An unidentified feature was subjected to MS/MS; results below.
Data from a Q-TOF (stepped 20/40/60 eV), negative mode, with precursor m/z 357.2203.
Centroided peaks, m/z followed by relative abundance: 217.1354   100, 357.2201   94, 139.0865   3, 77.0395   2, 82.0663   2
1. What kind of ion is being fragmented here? [M-H]-
2. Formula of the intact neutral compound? C21H30N2O3
3. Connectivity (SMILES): C1CC(CCC(=O)N2CCCC(CNC(=O)c3ccccc3)C2)CCO1
